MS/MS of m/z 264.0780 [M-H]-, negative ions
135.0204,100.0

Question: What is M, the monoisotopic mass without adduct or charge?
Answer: 265.0851
Question: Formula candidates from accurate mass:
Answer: C7H13ClFN7O (-0.5 ppm), C15H11N3O2 (+0.6 ppm), C9H16ClN3O4 (+8.8 ppm); 24 CHNOPSFCl formulas within 10 ppm
Question: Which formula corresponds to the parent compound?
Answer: C15H11N3O2
Question: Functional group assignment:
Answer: amide, benzene ring, pyridine
Question: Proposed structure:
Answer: O=C(Nc1cnccc1O)c1nccc2ccccc12
Question: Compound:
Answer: N-(4-hydroxypyridin-3-yl)isoquinoline-1-carboxamide
Question: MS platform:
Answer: Bruker timsTOF Pro 2
Question: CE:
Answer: 40 eV
Question: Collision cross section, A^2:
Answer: 163.2
